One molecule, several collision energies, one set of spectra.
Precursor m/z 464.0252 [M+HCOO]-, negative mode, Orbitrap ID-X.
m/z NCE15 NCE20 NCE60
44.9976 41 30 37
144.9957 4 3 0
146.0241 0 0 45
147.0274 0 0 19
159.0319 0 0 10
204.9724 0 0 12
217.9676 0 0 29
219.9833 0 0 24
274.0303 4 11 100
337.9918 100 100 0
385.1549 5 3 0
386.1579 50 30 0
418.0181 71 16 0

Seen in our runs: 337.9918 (C11H13ClNO5S2-) tops the low-energy scan, 274.0303 (C11H13ClNO3S-) tops the high-energy scan.
What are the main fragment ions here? 418.0181 C16H17ClNO6S2-, 337.9918 C11H13ClNO5S2-, 274.0303 C11H13ClNO3S-, 219.9833 C7H7ClNO3S-, 217.9676 C7H5ClNO3S-, 204.9724 C7H6ClO3S-
Q: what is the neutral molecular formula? C16H18ClNO6S2
Annotated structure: COc1ccc(S(=O)(=O)N2CCC(S(=O)(=O)Cc3ccco3)C2)cc1Cl
Which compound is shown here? 1-((3-chloro-4-methoxyphenyl)sulfonyl)-3-((furan-2-ylmethyl)sulfonyl)pyrrolidine
